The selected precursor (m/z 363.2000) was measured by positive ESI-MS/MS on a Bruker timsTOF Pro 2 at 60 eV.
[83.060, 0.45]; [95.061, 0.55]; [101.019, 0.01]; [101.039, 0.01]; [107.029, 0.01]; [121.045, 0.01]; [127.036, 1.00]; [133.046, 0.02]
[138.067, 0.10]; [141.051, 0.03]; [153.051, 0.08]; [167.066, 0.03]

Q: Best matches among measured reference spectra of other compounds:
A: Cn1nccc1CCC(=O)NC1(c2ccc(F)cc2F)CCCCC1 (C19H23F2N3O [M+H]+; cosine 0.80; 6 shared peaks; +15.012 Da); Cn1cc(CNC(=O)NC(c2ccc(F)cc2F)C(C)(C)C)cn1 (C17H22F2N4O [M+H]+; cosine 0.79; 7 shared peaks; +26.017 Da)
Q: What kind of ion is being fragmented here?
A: [M+H]+
Q: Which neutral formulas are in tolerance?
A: C21H28ClFN2 (+0.6 ppm), C19H24F2N4O (+2.5 ppm), C9H28ClFN10S (+9.8 ppm); 47 CHNOPSFCl formulas within 10 ppm
Q: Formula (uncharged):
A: C19H24F2N4O
Q: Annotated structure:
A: c1(CNC(=O)N2CCC(CCc3ccc(F)cc3F)CC2)cnn(C)c1
Q: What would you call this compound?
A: 4-[2-(2,4-difluorophenyl)ethyl]-N-[(1-methyl-1H-pyrazol-4-yl)methyl]piperidine-1-carboxamide
